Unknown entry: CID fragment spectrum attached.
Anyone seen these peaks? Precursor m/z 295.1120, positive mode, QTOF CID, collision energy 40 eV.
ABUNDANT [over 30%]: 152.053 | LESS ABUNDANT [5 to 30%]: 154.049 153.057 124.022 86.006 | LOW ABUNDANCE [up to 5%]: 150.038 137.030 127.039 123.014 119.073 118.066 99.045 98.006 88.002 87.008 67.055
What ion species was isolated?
[M+H]+
What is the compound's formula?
C14H18N2O3S
Compound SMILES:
C1CCC(NC(=O)C2CC2C(=O)OC)(c2nccs2)C1
